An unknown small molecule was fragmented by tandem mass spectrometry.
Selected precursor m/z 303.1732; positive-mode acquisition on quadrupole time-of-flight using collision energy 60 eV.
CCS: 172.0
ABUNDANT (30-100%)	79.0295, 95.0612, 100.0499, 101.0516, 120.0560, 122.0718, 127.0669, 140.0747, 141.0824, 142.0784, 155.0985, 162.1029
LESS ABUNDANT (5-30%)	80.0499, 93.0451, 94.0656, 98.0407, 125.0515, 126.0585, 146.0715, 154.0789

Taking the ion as [M+H]+, the neutral mass is 303.1732 - 1.0073 = 302.1659 Da.
How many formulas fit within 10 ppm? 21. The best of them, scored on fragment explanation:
C15H19FN6 +1.3 ppm, 100%
C12H20F2N6O -2.5 ppm, 98%
C12H23FN6S -9.8 ppm, 98%
Equal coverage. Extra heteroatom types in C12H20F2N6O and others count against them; C15H19FN6 stands (+1.3 ppm, RDBE 9).
Consistent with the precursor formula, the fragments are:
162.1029 C9H12N3+, loss of C6H8FN3
142.0784 C6H9FN3+, loss of C9H11N3
127.0669 C6H8FN2+, loss of C9H12N4
122.0718 C6H8N3+, loss of C9H12FN3
120.0560 C6H6N3+, loss of C9H14FN3
95.0612 C5H7N2+, loss of C10H13FN4
79.0295 C4H3N2+, loss of C11H17FN4
Everything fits Cc1nc(C)c(F)c(N2CCN(c3cnccn3)C(C)C2)n1, a C15H19FN6 molecule.
